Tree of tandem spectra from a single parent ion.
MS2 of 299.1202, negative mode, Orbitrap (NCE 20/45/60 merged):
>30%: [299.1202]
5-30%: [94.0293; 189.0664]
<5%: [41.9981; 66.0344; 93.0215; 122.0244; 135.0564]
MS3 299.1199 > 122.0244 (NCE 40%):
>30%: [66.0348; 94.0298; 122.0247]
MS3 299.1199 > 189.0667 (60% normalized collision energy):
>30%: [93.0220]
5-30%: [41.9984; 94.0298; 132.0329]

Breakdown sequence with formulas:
C17H16FN2O2- -(C11H12FN)-> C6H4NO2-
C17H16FN2O2- -(C7H7F)-> C10H9N2O2-
1. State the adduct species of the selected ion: [M-H]-
2. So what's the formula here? C17H17FN2O2
3. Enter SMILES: O=C(c1cc[nH]c(=O)c1)N1CCC(Cc2ccc(F)cc2)C1
